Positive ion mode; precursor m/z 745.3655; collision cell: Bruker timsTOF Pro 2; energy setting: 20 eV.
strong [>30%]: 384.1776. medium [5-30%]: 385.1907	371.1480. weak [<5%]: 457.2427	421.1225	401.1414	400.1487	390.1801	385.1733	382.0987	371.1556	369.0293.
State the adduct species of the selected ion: [2M+Na]+
Neutral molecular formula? C20H27NO5
Fragment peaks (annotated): 384.1776 C20H27NNaO5+
